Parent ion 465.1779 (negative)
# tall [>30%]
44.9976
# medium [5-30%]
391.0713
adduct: [M+HCOO]-
candidate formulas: C23H24N4O4 (-0.1 ppm), C15H25F5N4O4 (+0.2 ppm), C14H32N2O10S (+4.6 ppm), C16H29FN6O2S2 (+4.6 ppm); 75 CHNOPSFCl formulas within 5 ppm
formula: C23H24N4O4
smiles: COc1ccc(CCNC(=O)Cn2c(-c3nnc(C)o3)cc3ccccc32)cc1OC
instrument: Orbitrap ID-X
collision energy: NCE 20
